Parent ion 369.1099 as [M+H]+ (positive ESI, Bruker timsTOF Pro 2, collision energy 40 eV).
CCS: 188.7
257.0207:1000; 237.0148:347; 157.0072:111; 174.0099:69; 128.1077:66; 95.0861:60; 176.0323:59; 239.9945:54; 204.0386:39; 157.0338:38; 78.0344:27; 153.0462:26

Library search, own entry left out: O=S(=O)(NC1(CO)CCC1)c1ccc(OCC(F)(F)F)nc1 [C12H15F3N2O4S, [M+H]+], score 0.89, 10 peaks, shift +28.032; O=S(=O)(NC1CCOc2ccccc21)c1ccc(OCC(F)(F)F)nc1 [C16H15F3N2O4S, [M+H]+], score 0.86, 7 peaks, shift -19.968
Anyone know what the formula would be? C14H19F3N2O4S
What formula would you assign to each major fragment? 257.0207 C7H8F3N2O3S+, 157.0072 C5H5N2O2S+, 128.1077 C7H14NO+
Present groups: alcohol; sulfonamide; pyridine; trifluoromethyl
Connectivity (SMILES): O=S(=O)(NC1CCC(CO)CC1)c1ccc(OCC(F)(F)F)nc1
